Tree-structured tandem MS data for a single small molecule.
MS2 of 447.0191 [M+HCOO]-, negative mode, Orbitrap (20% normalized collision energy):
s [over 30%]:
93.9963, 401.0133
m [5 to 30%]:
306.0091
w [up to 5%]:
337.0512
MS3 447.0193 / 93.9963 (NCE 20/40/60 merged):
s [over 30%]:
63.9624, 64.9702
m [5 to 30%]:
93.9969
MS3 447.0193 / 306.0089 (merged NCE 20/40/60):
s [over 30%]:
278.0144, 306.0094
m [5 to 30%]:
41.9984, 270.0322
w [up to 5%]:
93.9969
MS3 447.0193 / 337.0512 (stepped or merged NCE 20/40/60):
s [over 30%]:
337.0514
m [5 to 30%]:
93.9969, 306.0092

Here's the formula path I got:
C17H17Cl2N2O6S-, minus C16H13Cl2NO4 gives CH4NO2S-
C17H17Cl2N2O6S-, minus C2H7NO4S gives C15H10Cl2NO2-
MolecularFormula: C16H16Cl2N2O4S. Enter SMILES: CNS(=O)(=O)c1cc(C(=O)N2CCc3c(Cl)cc(Cl)cc3C2)c(C)o1. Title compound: 4-(5,7-dichloro-1,2,3,4-tetrahydroisoquinoline-2-carbonyl)-N,5-dimethylfuran-2-sulfonamide.
